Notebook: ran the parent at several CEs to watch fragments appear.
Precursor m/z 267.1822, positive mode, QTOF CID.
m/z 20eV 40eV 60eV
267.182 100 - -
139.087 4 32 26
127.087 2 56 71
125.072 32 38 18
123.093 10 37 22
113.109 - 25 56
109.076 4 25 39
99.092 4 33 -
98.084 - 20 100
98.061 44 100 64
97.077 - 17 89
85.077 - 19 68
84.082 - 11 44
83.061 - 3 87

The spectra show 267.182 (C13H23N4O2+) as the strongest signal at low energy, with 98.084 (C5H10N2+) taking its place at high energy.
ADDUCT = [M+H]+
FRAGMENTS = 139.087 C7H11N2O+, 127.087 C6H11N2O+, 125.072 C6H9N2O+, 123.093 C7H11N2+, 113.109 C6H13N2+, 109.076 C6H9N2+, 99.092 C5H11N2+, 98.084 C5H10N2+
FORMULA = C13H22N4O2
SMILES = Cc1nn(C)c(C)c1OCC(=O)N1CCNCC1C
